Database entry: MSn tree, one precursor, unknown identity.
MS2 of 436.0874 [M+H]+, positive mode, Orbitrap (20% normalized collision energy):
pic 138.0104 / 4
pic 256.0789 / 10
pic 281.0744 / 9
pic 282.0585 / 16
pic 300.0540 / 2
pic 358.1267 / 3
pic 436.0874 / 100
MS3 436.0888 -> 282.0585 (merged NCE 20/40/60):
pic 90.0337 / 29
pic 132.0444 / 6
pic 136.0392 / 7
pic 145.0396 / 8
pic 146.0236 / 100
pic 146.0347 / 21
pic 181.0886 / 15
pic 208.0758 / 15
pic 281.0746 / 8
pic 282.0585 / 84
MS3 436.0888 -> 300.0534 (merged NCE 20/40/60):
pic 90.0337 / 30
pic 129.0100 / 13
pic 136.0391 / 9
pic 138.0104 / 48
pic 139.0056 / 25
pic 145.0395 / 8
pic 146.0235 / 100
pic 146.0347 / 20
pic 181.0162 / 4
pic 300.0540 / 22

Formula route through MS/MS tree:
C23H19ClN3O2S+ -(C7H7ClN2)-> C16H12NO2S+
C23H19ClN3O2S+ -(C8H8S)-> C15H11ClN3O2+
1. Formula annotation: C23H18ClN3O2S
2. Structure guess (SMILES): O=C(NN=Cc1ccc(Cl)cc1)c1ccc(N2C(=O)CSC2c2ccccc2)cc1
